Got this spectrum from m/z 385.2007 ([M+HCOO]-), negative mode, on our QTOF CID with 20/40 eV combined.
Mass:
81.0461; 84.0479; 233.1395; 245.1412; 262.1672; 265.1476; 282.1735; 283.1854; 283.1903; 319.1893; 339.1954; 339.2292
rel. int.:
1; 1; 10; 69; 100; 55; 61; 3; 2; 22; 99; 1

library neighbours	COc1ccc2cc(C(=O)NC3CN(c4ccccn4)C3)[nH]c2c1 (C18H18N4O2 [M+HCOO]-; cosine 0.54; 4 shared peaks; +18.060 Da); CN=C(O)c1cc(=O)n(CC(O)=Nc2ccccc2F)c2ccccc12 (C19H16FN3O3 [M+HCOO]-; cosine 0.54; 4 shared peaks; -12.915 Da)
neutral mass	340.2023
formula	C15H25FN6O2
groups	amide; tertiary amine; urea; pyrrolidine; pyrazole
smiles	CNC(=O)NCCC(=O)NCC1CC(F)CN1Cc1ccnn1C
